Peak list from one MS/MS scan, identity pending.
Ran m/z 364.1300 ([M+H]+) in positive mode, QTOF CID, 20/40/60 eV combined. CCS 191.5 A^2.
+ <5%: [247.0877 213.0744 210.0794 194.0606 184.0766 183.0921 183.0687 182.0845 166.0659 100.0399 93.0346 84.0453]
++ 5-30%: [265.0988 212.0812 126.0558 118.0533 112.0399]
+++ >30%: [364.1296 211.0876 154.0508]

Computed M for [M+H]+: 364.1300 - 1.0073 = 363.1227
Even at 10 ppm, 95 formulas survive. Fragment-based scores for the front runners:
C11H19FN7O4P +1.9 ppm, 100%
C20H17N3O4 +2.3 ppm, 99%
C10H15F2N9O4 +3.4 ppm, 100%
Tied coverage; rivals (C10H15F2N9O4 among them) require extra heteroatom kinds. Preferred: C20H17N3O4, +2.3 ppm, RDBE 14.
Assigned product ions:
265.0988 C16H13N2O2+, loss of C4H5NO2
247.0877 C16H11N2O+, loss of C4H7NO3
211.0876 C13H11N2O+, loss of C7H7NO3
194.0606 C13H8NO+, loss of C7H10N2O3
154.0508 C7H8NO3+, loss of C13H10N2O
126.0558 C6H8NO2+, loss of C14H10N2O2
112.0399 C5H6NO2+, loss of C15H12N2O2
Answer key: N-[4-(1,3-benzoxazol-2-yl)phenyl]-3-(2,5-dioxopyrrolidin-1-yl)propanamide (C20H17N3O4); SMILES O=C(CCN1C(=O)CCC1=O)Nc1ccc(-c2nc3ccccc3o2)cc1
